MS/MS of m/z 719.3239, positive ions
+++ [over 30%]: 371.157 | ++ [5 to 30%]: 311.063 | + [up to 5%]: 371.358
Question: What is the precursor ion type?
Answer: [2M+Na]+
Question: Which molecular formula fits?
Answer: C16H23F3N2O3
Question: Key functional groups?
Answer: amide; piperidine; trifluoromethyl
Question: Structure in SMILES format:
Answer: C=CCCC(=O)N1CCC(C2OCCC2NC(=O)C(F)(F)F)CC1
Question: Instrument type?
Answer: Bruker timsTOF Pro 2
Question: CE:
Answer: 60 eV
Question: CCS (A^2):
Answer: 246.5
